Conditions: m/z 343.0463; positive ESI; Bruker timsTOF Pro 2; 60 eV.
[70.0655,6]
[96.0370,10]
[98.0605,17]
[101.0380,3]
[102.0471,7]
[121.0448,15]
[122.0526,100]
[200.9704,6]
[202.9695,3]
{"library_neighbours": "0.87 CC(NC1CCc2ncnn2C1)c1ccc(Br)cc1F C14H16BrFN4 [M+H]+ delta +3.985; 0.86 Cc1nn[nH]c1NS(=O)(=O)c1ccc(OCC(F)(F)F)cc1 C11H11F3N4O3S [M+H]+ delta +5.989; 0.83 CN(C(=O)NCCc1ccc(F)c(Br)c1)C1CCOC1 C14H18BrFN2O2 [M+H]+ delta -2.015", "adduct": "[M+H]+", "formula": "C14H16BrFN2O2", "rdbe": "7", "smiles": "CN1CC(C(=O)NCCc2ccc(F)c(Br)c2)CC1=O", "name": "N-[2-(3-bromo-4-fluorophenyl)ethyl]-1-methyl-5-oxopyrrolidine-3-carboxamide"}
